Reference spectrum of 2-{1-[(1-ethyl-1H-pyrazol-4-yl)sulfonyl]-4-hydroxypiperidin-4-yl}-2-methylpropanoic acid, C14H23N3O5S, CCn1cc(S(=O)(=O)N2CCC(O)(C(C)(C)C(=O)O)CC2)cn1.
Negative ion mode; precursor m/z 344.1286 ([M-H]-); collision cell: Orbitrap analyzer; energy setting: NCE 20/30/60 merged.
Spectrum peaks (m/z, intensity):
short [up to 5%]:
215.0377,69.0341
medium [5 to 30%]:
256.0756,174.0336
tall [over 30%]:
87.0446,344.1280
